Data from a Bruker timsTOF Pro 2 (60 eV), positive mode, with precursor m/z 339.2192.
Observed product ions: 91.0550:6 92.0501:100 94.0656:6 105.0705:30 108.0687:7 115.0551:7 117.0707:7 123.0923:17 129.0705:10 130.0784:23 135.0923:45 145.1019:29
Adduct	[M+H]+
Formula	C20H26N4O
Smiles	C(=O)(NCc1cccnc1N(C)C)NC1CCCc2ccc(C)cc21
